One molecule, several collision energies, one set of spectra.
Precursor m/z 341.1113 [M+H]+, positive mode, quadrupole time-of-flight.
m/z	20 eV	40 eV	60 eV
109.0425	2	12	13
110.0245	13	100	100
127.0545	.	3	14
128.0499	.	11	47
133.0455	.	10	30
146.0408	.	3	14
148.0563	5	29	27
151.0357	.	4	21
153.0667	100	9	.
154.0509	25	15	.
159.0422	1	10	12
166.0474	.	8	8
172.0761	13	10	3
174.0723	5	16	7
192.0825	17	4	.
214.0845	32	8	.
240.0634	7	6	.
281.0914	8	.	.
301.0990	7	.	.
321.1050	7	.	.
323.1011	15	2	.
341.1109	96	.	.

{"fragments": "323.1011 C16H14F3N2O2+, 214.0845 C11H11F3N+, 172.0761 C11H10NO+, 159.0422 C8H6F3+, 154.0509 C7H8NO3+, 151.0357 C9H5F2+, 127.0545 C10H7+", "formula": "C16H15F3N2O3", "name": "4-(5-methyl-1,2-oxazole-3-carbonyl)-2-[2-(trifluoromethyl)phenyl]morpholine", "smiles": "C(F)(F)(F)c1ccccc1C1CN(C(=O)c2cc(C)on2)CCO1"}
